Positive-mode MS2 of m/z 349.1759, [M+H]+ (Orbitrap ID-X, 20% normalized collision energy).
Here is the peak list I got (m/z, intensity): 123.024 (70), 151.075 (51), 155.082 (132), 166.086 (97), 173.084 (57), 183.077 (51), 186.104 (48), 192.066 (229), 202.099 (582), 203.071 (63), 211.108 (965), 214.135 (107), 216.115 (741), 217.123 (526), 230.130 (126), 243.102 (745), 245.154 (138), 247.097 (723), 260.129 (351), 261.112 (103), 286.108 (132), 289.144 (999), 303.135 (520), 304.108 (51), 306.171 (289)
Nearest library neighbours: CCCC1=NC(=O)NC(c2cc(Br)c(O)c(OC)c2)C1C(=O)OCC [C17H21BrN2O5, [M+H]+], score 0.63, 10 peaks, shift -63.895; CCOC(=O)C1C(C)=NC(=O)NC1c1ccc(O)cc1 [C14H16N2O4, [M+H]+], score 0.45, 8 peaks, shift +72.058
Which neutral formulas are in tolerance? C18H24N2O5 (+0.3 ppm), C19H25FN2OS (+4.2 ppm), C11H21FN8O4 (+4.7 ppm); 28 CHNOPSFCl formulas within 5 ppm
What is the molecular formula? C18H24N2O5
Q: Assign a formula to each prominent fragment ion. 303.135 C16H19N2O4+, 289.144 C17H21O4+, 247.097 C14H15O4+, 243.102 C15H15O3+, 217.123 C14H17O2+, 216.115 C14H16O2+, 211.108 C10H15N2O3+, 202.099 C13H14O2+
SMILES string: c1(OC)cccc(C2NC(=O)NC(CCC)=C2C(=O)OCC)c1OC
